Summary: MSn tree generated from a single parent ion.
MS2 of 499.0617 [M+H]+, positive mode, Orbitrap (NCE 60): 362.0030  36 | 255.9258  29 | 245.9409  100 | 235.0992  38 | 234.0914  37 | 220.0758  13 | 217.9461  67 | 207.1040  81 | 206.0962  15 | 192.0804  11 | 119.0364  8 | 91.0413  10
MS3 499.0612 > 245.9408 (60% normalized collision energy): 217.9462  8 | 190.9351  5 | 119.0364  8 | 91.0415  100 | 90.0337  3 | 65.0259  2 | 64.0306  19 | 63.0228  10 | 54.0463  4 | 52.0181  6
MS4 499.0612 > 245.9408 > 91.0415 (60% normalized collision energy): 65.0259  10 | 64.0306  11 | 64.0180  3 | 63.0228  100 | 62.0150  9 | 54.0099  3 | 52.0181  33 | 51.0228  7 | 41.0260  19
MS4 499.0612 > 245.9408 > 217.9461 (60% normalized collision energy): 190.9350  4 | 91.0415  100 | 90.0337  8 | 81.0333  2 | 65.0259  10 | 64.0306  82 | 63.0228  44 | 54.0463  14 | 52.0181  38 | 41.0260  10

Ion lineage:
C22H20IN4O2+ -(C15H15N3O)-> C7H5INO+ -(CIO)-> C6H5N+
C22H20IN4O2+ -(C15H15N3O)-> C7H5INO+ -(CO)-> C6H5IN+
- Based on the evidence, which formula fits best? C22H19IN4O2
- Annotation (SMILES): Cc1ccc(C2Nc3ccc(I)cc3C(=O)N2NC(=O)c2ccncc2)c(C)c1
